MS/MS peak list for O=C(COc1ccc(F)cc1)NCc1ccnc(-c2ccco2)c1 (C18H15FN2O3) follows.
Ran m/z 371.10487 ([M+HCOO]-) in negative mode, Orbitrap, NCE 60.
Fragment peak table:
strong (>30%): 44.99765 111.02451
medium (5-30%): 144.04469
weak (<5%): 41.99800 [CNO-]
